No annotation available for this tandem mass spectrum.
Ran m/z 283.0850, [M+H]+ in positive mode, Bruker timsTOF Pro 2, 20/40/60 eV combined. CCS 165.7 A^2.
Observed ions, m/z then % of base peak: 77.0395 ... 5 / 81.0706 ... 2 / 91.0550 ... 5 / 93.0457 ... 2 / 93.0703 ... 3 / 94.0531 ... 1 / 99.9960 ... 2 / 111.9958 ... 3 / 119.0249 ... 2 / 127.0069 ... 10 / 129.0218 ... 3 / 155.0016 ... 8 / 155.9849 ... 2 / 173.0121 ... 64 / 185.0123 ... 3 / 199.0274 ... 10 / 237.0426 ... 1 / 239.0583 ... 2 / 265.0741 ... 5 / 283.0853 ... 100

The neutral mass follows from [M+H]+ as 283.0850 - 1.0073 = 282.0777 Da.
Formula: C13H15ClN2O3, +2.1 ppm, RDBE 7 (one of 34 candidates at 10 ppm).
Interpreting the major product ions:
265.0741 C13H14ClN2O2+, loss of water (H2O)
199.0274 C8H8ClN2O2+, loss of C5H8O
173.0121 C6H6ClN2O2+, loss of C7H10O
155.0016 C6H4ClN2O+, loss of C7H12O2
127.0069 C5H4ClN2+, loss of C8H12O3
Fragment-to-structure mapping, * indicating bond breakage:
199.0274 *CC(*)Nc1ncc(C(=O)O)cc1Cl
173.0121 *Nc1ncc(C(=O)O)cc1Cl
155.0016 *Nc1ncc(C(*)=O)cc1Cl
127.0069 *Nc1ncc(*)cc1Cl
The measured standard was 5-chloro-6-({3-hydroxyspiro[3.3]heptan-1-yl}amino)pyridine-3-carboxylic acid (C13H15ClN2O3), SMILES O=C(O)c1cnc(NC2CC(O)C23CCC3)c(Cl)c1.
Isomers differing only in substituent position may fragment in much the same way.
